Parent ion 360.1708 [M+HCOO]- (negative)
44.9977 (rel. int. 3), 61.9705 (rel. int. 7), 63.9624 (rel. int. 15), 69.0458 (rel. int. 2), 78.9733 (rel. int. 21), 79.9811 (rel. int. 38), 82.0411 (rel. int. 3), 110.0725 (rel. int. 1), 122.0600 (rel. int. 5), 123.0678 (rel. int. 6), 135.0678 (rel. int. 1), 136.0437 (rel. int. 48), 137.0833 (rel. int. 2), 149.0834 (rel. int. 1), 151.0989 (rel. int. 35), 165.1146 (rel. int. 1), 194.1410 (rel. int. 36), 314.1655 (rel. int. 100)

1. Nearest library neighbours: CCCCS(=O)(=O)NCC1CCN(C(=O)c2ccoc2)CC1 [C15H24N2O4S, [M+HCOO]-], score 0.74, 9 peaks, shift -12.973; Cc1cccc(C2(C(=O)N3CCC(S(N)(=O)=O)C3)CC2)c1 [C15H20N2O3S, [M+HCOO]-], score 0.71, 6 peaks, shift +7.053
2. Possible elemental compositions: C11H27FN3O4P (+0.9 ppm), C13H25N5O2S (-0.9 ppm), C11H19F2N9 (-1.7 ppm), C15H26ClN3O2 (+3.9 ppm), C14H26N3O3P (+4.5 ppm); 11 CHNOPSFCl formulas within 5 ppm
3. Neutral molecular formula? C13H25N5O2S
4. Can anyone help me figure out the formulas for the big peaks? 314.1655 C13H24N5O2S-; 194.1410 C9H16N5-; 151.0989 C7H11N4-; 136.0437 C4H10NO2S-; 79.9811 H2NO2S-; 78.9733 HNO2S-; 63.9624 O2S-; 61.9705 NOS-
5. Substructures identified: sulfonamide, pyrimidine
6. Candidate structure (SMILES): CCCCS(=O)(=O)NCCNc1cc(NCC)nc(C)n1
7. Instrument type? Orbitrap ID-X, MSn scans merged into one pseudo-MS2
8. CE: merged NCE 15/20/40/60
